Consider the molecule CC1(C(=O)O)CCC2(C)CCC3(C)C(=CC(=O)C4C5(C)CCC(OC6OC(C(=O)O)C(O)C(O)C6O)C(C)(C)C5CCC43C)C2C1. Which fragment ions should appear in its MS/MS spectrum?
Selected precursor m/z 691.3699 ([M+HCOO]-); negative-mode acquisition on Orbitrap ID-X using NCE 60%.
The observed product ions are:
57.0341	161
59.0133	91
71.0133	164
72.9925	99
75.0082	969
85.0289	999
87.0081	69
95.0131	138
99.0081	123
113.0239	507
116.0108	121
469.3316	131
